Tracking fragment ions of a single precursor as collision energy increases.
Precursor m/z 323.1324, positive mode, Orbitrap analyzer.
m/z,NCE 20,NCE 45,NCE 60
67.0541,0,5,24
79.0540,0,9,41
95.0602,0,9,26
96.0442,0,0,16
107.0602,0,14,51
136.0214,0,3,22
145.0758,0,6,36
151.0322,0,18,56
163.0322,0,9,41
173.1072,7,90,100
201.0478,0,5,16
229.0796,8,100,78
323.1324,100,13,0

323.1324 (C18H19N4S+) dominates at low energy and 173.1072 (C11H13N2+) at high energy.
adduct	[M+H]+
fragments	229.0796 C13H13N2S+, 201.0478 C11H9N2S+, 173.1072 C11H13N2+, 163.0322 C8H7N2S+, 151.0322 C7H7N2S+, 145.0758 C9H9N2+, 136.0214 C7H6NS+, 107.0602 C6H7N2+
formula	C18H18N4S
smiles	c1ccc(N2CC3CCN(c4nc5ccccc5s4)C3C2)nc1
